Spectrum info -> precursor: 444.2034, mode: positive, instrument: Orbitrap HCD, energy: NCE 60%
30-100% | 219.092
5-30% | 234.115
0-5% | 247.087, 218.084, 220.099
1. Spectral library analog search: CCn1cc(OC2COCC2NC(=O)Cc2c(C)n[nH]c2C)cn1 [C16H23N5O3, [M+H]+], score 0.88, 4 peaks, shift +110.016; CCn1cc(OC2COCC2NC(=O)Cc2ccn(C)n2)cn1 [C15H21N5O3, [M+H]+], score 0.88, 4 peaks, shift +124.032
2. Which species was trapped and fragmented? [M+H]+
3. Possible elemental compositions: C25H25N5O3 (+0.9 ppm), C19H32F3NO5S (+1.8 ppm), C12H27ClF5N9O (+3.2 ppm), C20H33F4NOS2 (+4.9 ppm); 70 CHNOPSFCl formulas within 5 ppm
4. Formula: C25H25N5O3
5. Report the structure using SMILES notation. Cc1ccc2nc(-c3cccnc3)cc(C(=O)N3CCCC3CC3(C)NC(=O)NC3=O)c2c1
